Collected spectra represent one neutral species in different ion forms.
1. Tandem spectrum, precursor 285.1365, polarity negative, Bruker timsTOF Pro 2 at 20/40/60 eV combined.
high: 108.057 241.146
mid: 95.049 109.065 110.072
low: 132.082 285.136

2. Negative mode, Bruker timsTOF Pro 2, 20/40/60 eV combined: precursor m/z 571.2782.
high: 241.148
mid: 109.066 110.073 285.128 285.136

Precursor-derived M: 286.1438 from 285.1365 as [M-H]-; 286.1427 from 571.2782 as [2M-H]-.
1. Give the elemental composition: C15H18N4O2
2. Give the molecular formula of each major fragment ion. from the [M-H]- precursor, 241.146 C14H17N4-; 110.072 C5H8N3-; 109.065 C7H9O-; 108.057 C5H6N3-
3. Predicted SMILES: Cc1n[nH]c(C(C)N2Cc3ccccc3C(C(=O)O)C2)n1
